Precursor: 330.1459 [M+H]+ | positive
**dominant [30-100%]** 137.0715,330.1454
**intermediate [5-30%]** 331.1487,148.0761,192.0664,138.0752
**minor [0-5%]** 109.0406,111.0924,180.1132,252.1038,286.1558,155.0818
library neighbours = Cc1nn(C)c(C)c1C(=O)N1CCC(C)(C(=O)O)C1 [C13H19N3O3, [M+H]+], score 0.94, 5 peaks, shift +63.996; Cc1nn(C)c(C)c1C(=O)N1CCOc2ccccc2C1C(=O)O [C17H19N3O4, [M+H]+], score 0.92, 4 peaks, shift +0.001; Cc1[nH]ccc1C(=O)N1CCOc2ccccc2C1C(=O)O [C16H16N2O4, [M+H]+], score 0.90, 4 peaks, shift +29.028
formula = C17H19N3O4
smiles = CCn1cc(C(=O)N2CCOc3ccccc3C2C(=O)O)c(C)n1
name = 4-(1-ethyl-3-methyl-1H-pyrazole-4-carbonyl)-2,3,4,5-tetrahydro-1,4-benzoxazepine-5-carboxylic acid
instrument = Bruker timsTOF Pro 2
collision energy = 20 eV
